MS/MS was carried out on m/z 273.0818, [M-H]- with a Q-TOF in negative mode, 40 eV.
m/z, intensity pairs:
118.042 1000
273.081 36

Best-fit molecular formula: C13H14N4OS
Connectivity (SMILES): O=C(c1csc(Nc2ccccn2)n1)N1CCCC1
